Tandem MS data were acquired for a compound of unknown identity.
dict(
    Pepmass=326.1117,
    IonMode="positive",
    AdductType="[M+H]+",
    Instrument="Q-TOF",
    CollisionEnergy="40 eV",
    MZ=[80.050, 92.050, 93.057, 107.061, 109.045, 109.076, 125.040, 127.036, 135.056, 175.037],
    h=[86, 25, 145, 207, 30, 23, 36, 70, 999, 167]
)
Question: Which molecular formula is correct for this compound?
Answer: C15H14F3N3O2
Question: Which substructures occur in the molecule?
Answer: urea, benzene ring, pyridine, aryl fluoride
Question: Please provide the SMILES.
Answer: O=C(NCc1ccncc1)NCc1c(F)cccc1OC(F)F
